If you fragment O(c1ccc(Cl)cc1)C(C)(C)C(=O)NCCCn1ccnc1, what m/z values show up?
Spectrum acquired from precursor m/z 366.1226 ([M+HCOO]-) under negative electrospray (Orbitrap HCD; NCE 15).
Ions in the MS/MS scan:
picco 44.998: 42
picco 234.079: 100
picco 320.116: 69 = C16H19ClN3O2-
